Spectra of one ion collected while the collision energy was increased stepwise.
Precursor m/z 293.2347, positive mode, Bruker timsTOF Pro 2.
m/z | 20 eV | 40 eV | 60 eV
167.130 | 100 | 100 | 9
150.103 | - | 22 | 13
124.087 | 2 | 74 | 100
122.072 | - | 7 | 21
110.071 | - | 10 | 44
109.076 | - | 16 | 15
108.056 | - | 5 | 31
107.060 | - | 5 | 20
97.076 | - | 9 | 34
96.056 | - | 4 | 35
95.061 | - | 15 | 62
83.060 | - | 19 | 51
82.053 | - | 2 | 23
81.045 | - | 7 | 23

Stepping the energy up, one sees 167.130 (C8H15N4+) lose its lead to 124.087 (C6H10N3+).
What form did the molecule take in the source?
[M+H]+
Annotated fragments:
167.130 C8H15N4+, 150.103 C8H12N3+, 124.087 C6H10N3+, 122.072 C6H8N3+, 110.071 C5H8N3+, 109.076 C6H9N2+, 108.056 C5H6N3+, 107.060 C6H7N2+
What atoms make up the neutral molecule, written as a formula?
C16H28N4O
Deduced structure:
CCCC(CCC)C(=O)N1CCN(c2cnn(C)c2)CC1
